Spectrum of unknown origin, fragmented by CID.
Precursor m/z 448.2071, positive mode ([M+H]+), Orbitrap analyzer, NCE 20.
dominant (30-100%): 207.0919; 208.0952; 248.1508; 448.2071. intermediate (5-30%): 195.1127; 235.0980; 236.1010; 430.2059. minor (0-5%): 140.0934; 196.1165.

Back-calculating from [M+H]+, 448.2071 - 1.0073 yields a neutral mass of 447.1998 Da.
Only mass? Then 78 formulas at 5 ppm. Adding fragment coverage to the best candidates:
C17H30ClN7O5 +0.3 ppm, 74%
C16H30N7O6P +0.7 ppm, 74%
C21H24F3N7O +0.9 ppm, 92%
With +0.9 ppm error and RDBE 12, C21H24F3N7O fits the fragments better than the alternatives.
Going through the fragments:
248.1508 C12H18N5O+, loss of C9H7F3N2
207.0919 C14H11N2+, loss of C7H14F3N5O
140.0934 C5H10N5+, loss of C16H15F3N2O
Our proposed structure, CNc1nc(C)nc(NC2CCCC(C(=O)NCc3ccc(C#N)cc3C(F)(F)F)C2)n1, matches the formula C21H24F3N7O.
